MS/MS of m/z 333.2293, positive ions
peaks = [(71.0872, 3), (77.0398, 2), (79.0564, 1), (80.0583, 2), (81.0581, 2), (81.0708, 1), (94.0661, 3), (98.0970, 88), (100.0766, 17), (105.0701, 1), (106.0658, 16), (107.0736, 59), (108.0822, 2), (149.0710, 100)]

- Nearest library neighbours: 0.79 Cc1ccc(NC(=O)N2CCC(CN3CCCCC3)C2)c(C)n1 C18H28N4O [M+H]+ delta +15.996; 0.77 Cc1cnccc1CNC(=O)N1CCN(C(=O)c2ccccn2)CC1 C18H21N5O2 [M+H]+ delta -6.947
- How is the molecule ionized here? [M+H]+
- Exact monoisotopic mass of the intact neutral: 332.2212
- Possible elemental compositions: C18H28N4O2 (+2.4 ppm), C16H33N2O3P (-2.6 ppm), C13H26F2N8 (-8.5 ppm); 15 CHNOPSFCl formulas within 10 ppm
- Chemical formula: C18H28N4O2
- Assigned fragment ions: 149.0710 C8H9N2O+, 107.0736 C7H9N+, 106.0658 C7H8N+, 100.0766 C5H10NO+, 98.0970 C6H12N+, 94.0661 C6H8N+
- Degree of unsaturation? 7
- Any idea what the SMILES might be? Cc1cncc(CNC(=O)N2CCC(CN3CCOCC3)CC2)c1
- Which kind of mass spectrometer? Bruker timsTOF Pro 2
- Collision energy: 60 eV
- CCS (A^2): 176.3
